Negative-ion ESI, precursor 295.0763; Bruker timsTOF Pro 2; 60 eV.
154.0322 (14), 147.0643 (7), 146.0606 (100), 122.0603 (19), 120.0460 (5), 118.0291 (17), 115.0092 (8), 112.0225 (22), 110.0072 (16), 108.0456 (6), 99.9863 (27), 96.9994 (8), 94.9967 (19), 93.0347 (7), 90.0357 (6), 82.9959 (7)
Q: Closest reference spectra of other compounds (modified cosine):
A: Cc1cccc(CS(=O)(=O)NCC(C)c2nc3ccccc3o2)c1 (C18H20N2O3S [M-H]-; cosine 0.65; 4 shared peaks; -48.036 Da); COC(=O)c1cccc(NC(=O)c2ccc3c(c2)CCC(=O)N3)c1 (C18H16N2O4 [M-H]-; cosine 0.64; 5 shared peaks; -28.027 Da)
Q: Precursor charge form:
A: [M-H]-
Q: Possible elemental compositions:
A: C13H16N2O4S (+1.7 ppm), C14H9FN6O (+4.7 ppm), C12H19F2O2PS (+8.2 ppm), C7H16ClF3N4O3 (-9.2 ppm); 50 CHNOPSFCl formulas within 10 ppm
Q: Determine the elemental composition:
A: C13H16N2O4S
Q: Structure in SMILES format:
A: CC(=O)NCc1ccc(C(=O)N2CCCC2C(=O)O)s1
